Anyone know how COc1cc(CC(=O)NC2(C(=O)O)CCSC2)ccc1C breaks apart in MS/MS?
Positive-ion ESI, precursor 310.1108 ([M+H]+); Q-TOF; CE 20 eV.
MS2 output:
mz:
310.112 264.105 150.039 148.043 135.081 131.016 102.037
norm. int.:
0.05 0.07 0.05 1.00 0.71 0.20 0.16
ann:
[C15H20NO4S+] [C14H18NO2S+] - [C5H10NO2S+] [C9H11O+] [C5H7O2S+] [C4H8NS+]
